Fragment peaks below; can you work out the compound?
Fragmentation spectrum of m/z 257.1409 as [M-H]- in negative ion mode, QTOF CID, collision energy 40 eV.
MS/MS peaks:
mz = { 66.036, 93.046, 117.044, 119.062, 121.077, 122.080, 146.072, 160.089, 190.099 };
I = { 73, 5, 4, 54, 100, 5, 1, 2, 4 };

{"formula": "C14H18N4O", "groups": "amide, pyrazole", "smiles": "O=C(NCCn1cccc1)c1[nH]nc2c1CCCC2"}
